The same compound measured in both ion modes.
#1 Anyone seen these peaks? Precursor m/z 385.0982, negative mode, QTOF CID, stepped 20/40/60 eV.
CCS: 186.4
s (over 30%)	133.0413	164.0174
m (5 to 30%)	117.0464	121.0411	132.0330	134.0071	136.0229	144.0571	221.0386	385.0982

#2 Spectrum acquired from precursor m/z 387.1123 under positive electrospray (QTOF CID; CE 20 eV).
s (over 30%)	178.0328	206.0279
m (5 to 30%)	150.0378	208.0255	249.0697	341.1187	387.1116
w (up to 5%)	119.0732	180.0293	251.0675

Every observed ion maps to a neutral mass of 386.1055 from 385.0982 as [M-H]-; 386.1050 from 387.1123 as [M+H]+.
FORMULA	C18H18N4O4S
FRAGMENTS	from the [M-H]- precursor, 164.0174 C8H6NOS-, 144.0571 C8H6N3-, 134.0071 C7H4NS-, 133.0413 C7H5N2O-, 117.0464 C7H5N2-
SMILES	O=C(CN1C(=O)CSc2ccccc21)NCCNc1ccccc1[N+](=O)[O-]
